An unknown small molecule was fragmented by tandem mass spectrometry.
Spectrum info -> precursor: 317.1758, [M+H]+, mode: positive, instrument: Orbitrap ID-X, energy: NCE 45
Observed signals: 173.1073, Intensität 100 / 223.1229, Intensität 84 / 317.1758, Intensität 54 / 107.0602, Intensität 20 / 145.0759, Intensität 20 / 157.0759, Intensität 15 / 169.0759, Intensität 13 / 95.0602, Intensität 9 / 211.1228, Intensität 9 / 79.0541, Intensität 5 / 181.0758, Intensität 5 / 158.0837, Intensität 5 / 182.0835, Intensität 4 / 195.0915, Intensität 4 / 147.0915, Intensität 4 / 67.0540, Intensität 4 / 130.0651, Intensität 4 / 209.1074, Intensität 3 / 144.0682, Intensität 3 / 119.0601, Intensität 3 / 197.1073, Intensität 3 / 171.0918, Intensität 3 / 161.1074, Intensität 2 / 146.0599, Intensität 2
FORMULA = C20H20N4
NAME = 1-[5-(pyridin-2-yl)-octahydropyrrolo[3,4-b]pyrrol-1-yl]isoquinoline
SMILES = C1CC2CN(c3ccccn3)CC2N1c1nccc2ccccc12
